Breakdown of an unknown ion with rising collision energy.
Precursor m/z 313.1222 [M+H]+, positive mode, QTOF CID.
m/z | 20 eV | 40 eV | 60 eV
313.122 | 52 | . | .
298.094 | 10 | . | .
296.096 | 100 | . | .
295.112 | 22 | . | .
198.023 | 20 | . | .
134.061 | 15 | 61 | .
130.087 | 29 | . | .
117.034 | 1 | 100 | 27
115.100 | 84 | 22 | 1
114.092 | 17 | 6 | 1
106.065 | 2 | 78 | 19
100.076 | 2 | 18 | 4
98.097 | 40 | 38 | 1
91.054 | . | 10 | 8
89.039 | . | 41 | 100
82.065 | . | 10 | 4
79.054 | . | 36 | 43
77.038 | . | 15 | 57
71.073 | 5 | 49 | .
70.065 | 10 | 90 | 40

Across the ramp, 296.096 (C14H18NO4S+) is the base peak at the low end and 89.039 (C7H5+) at the high end.
- Which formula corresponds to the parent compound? C14H20N2O4S
- Report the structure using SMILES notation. CC1CN(S(=O)(=O)c2ccc(C)c(C(N)=O)c2)CC(C)O1
